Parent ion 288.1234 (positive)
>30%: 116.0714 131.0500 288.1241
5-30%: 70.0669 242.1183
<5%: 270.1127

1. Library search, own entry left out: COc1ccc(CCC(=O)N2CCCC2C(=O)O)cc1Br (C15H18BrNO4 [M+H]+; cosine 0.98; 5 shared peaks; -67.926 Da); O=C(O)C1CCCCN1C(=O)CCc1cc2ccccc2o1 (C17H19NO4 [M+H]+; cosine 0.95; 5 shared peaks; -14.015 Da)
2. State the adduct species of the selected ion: [M+H]+
3. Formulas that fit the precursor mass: C16H17NO4 (+1.3 ppm), C9H14F5N5 (-2.8 ppm), C14H14FN5O (-7.4 ppm), C7H16F3N7S (+7.4 ppm), C8H22ClN5O2S (-7.5 ppm); 31 CHNOPSFCl formulas within 10 ppm
4. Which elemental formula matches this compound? C16H17NO4
5. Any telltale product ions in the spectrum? 70.0669 = pyrrolinium (proline/pyrrolidine immonium)
6. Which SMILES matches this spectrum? O=C(O)C1CCCN1C(=O)CCc1cc2ccccc2o1
7. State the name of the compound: (2R)-1-[3-(1-benzofuran-2-yl)propanoyl]pyrrolidine-2-carboxylic acid
8. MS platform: Bruker timsTOF Pro 2
9. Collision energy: 20 eV
10. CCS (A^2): 165.2
